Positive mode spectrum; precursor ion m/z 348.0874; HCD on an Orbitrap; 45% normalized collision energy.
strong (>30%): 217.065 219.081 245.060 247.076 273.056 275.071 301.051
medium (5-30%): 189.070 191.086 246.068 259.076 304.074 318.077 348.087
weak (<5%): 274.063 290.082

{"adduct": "[M+H]+", "neutral_mass": "347.0794", "precursor_ion": "C20H14NO5+", "formula": "C20H13NO5", "smiles": "c1cc2cc3c(c(-c4ccc5c(c4)OCO5)c2c2c1OCO2)CNC3=O", "name": "Helioxanthin derivative 5-4-2"}
